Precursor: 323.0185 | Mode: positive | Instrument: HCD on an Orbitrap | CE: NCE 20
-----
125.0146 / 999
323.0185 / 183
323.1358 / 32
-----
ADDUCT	[M+H]+
FORMULA	C13H11ClN4S2
FRAGMENTS	125.0146 C7H6Cl+
SMILES	CSc1nc(N)nc(SCc2ccccc2Cl)c1C#N
NAME	2-amino-4-[(2-chlorobenzyl)sulfanyl]-6-(methylsulfanyl)pyrimidine-5-carbonitrile
